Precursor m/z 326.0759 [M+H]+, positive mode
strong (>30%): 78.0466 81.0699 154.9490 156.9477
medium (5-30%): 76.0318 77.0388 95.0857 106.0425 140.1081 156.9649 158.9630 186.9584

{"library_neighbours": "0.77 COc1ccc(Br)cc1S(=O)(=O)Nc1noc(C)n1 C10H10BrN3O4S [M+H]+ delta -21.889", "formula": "C15H20BrNO2", "fragments": "156.9649 C6H6Br+, 154.9490 C6H4Br+, 140.1081 C8H14NO+, 106.0425 C7H6O+, 95.0857 C7H11+, 81.0699 C6H9+, 78.0466 C6H6+, 77.0388 C6H5+", "name": "2-(2-bromophenoxy)-N-(cyclohexylmethyl)acetamide", "smiles": "c1cccc(OCC(=O)NCC2CCCCC2)c1Br", "instrument": "Bruker timsTOF Pro 2", "collision_energy": "60 eV", "ccs": "171.1"}
